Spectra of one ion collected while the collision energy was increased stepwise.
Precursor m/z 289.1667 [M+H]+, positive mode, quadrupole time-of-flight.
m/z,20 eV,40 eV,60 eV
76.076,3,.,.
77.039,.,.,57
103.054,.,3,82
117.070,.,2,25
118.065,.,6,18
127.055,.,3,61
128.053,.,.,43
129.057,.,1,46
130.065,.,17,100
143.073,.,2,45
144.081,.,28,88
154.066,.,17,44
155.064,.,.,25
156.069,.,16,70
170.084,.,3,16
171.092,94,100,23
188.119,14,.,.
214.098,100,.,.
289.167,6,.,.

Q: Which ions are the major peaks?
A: 214.098 C12H12N3O+; 188.119 C11H14N3+; 171.092 C11H11N2+; 170.084 C11H10N2+; 156.069 C10H8N2+; 154.066 C11H8N+; 118.065 C8H8N+; 77.039 C6H5+
Q: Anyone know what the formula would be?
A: C15H20N4O2
Q: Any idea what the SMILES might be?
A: c1ccc(CNC(=O)NCC(C)O)c(-n2ccc(C)n2)c1
